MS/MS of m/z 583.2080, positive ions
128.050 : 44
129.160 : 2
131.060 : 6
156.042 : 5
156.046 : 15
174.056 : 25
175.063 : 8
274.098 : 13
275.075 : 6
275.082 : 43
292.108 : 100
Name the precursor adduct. [2M+H]+
Molecular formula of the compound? C17H13N3O2
Top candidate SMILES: NC(=O)c1cccc(NC(=O)c2nccc3ccccc23)c1
Record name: N-(3-carbamoylphenyl)isoquinoline-1-carboxamide
Instrument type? Bruker timsTOF Pro 2
Which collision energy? 40 eV
CCS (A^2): 227.4
